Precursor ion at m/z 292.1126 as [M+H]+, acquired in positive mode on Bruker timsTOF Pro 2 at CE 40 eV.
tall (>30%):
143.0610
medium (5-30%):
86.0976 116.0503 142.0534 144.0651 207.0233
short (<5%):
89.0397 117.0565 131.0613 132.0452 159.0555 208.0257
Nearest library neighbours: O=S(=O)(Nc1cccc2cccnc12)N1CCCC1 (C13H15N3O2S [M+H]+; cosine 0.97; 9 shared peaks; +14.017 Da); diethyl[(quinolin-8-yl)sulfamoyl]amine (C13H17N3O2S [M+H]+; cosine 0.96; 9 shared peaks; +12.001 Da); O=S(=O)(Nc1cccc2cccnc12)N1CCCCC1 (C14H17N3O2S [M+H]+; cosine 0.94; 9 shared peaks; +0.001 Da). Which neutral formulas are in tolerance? C19H14FNO (-2.1 ppm), C14H17N3O2S (+4.0 ppm), C15H18NO3P (+9.9 ppm); 39 CHNOPSFCl formulas within 10 ppm. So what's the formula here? C14H17N3O2S. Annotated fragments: 207.0233 C9H7N2O2S+; 143.0610 C9H7N2+; 86.0976 C5H12N+. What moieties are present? sulfonamide; benzene ring; pyridine; piperidine. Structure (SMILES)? O=S(=O)(Nc1cnc2ccccc2c1)N1CCCCC1.
